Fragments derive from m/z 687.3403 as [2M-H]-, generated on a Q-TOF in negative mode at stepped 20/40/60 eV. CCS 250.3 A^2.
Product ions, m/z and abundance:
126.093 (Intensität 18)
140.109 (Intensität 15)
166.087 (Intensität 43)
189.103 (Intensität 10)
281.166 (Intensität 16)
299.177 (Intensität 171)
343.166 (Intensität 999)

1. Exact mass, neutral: 344.1736
2. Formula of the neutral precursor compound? C19H24N2O4
3. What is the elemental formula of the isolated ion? C38H47N4O8-
4. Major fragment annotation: 343.166 C19H23N2O4-; 299.177 C18H23N2O2-; 166.087 C9H12NO2-
5. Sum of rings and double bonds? 9
6. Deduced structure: O=C(O)c1cccc2c1CCN(C(=O)CN1CCCCCCC1=O)C2
